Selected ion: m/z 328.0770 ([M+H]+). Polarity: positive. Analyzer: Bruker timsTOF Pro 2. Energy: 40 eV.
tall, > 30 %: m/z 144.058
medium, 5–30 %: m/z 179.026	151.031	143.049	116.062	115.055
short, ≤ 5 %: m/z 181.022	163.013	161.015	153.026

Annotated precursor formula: C15H19ClNO3S+. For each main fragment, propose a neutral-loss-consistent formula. 179.026 C10H8ClO+; 151.031 C9H8Cl+; 143.049 C10H7O+; 116.062 C9H8+; 115.055 C9H7+. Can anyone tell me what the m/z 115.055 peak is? C9H7+. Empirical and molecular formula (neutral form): C15H18ClNO3S. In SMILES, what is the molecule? O=C(NC1CCS(=O)(=O)CC1)C1CC1c1ccc(Cl)cc1.
